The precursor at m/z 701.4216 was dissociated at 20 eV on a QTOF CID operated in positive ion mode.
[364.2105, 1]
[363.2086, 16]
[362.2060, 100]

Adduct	[2M+Na]+
Formula	C17H29N3O4
Fragments	362.2060 C17H29N3NaO4+
